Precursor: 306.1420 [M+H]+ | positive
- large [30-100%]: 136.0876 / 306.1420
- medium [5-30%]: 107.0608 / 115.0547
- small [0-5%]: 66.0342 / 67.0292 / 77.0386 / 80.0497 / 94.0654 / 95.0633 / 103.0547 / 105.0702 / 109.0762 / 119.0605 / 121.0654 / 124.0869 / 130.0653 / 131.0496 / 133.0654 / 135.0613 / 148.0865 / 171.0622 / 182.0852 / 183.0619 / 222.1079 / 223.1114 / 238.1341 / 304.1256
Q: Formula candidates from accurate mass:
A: C18H21ClFN (+0.2 ppm), C11H23N5OS2 (+1.1 ppm), C13H18F3N3O2 (-1.3 ppm), C16H17F2N3O (+2.5 ppm), C15H19N3O4 (-9.3 ppm); 25 CHNOPSFCl formulas within 10 ppm
Q: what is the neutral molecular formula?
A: C16H17F2N3O
Q: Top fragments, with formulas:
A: 238.1341 C15H16N3+, 133.0654 C9H9O+, 115.0547 C9H7+, 109.0762 C6H9N2+, 107.0608 C6H7N2+
Q: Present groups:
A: benzene ring; pyrimidine
Q: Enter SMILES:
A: c12ccc(OC(F)F)cc1CN(c1nc(C)cc(C)n1)CC2
Q: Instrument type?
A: Bruker timsTOF Pro 2
Q: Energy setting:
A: stepped 20/40/60 eV
Q: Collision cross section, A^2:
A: 172.8
